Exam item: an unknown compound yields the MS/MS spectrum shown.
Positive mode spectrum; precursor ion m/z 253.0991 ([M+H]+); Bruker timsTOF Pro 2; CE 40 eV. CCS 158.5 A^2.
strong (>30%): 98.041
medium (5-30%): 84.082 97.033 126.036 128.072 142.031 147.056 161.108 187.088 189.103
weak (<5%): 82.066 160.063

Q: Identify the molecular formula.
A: C12H13FN2O3
Q: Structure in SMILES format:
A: O=C(O)C1CCCCN1C(=O)c1ccncc1F
Q: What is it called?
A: 1-(3-fluoropyridine-4-carbonyl)piperidine-2-carboxylic acid
